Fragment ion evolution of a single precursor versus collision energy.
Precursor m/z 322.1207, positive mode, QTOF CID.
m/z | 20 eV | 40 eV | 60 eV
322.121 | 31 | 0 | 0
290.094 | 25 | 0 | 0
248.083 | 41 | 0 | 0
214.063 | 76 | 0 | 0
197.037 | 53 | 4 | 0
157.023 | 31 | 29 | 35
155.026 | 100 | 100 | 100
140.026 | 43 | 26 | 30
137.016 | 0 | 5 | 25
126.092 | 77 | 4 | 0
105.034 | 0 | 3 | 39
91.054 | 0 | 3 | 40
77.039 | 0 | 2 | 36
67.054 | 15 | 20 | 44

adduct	[M+H]+
formula	C17H20ClNO3
smiles	COC(=O)CC(NC(=O)CC1C=CCC1)c1ccccc1Cl
